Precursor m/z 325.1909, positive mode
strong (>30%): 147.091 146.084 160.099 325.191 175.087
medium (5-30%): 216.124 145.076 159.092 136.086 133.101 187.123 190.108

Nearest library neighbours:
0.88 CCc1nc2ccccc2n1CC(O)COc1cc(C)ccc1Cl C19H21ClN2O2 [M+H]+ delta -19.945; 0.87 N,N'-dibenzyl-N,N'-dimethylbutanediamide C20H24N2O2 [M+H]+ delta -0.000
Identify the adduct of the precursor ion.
[M+H]+
Give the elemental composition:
C20H24N2O2
Label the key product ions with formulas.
160.099 C10H12N2+, 147.091 C9H11N2+, 146.084 C9H10N2+
What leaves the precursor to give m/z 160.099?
C10H13O2
Structure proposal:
CCc1nc2ccccc2n1CC(O)COc1ccc(C)c(C)c1
MS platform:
Orbitrap ID-X
CE:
45% (normalized)
